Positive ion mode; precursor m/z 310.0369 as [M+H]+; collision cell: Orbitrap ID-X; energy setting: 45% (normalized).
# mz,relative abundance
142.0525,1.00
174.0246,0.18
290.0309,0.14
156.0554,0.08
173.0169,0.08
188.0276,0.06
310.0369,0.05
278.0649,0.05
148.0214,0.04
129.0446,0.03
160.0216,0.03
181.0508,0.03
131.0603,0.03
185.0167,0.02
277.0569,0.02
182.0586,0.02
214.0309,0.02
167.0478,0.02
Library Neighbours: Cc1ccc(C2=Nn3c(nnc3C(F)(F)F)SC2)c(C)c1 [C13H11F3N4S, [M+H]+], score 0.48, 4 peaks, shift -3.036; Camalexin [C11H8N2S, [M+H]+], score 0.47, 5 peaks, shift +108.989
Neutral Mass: 309.0296
Formula: C12H6F3N5S
Fragments: 290.0309 C12H6F2N5S+
Name: 3-[3-(trifluoromethyl)[1,2,4]triazolo[3,4-b][1,3,4]thiadiazol-6-yl]-1H-indole
Smiles: FC(F)(F)c1nnc2sc(-c3c[nH]c4ccccc34)nn12
